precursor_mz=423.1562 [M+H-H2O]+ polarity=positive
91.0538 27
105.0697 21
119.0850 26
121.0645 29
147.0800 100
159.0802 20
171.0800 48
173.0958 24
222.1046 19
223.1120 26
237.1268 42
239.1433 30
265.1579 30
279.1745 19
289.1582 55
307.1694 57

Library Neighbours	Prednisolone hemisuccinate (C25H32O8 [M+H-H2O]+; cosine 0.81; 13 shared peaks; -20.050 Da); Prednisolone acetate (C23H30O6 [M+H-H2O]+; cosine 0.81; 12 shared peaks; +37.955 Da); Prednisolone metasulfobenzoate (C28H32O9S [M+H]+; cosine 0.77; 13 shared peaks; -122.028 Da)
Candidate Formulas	C21H29O8P (-1.2 ppm), C14H26F2N8O2S2 (+1.5 ppm), C11H24F4N8O4S (+4.0 ppm), C17H25FN8OS2 (+4.1 ppm), C19H28F3O6P (+4.4 ppm); 117 CHNOPSFCl formulas within 5 ppm
Formula	C21H29O8P
Fragments	307.1694 C21H23O2+; 289.1582 C21H21O+; 147.0800 C10H11O+
Class	Lipids and lipid-like molecules > Steroids and steroid derivatives > Pregnane steroids
Groups	ketone; alcohol; phosphate; steroid-type tetracycle
Smiles	CC12C=CC(=O)C=C1CCC1C2C(O)CC2(C)C1CCC2(O)C(=O)COP(=O)(O)O
Name	Prednisolone phosphate
Instrument	Orbitrap ID-X
Collision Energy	NCE 20/30/60 merged
